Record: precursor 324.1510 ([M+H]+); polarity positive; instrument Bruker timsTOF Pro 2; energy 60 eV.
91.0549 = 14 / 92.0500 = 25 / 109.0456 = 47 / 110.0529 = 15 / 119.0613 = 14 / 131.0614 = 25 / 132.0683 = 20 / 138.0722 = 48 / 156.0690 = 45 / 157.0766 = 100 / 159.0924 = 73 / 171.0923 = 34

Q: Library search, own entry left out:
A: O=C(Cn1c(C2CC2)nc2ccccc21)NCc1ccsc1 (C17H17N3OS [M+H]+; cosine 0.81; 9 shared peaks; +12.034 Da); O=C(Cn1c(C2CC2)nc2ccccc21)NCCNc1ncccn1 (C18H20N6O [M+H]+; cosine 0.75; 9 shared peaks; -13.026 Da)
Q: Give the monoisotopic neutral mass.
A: 323.1434
Q: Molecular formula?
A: C19H18FN3O
Q: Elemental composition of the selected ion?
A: C19H19FN3O+
Q: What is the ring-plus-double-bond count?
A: 12
Q: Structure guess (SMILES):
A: Cc1c(F)cccc1NC(=O)Cn1c(C2CC2)nc2ccccc21
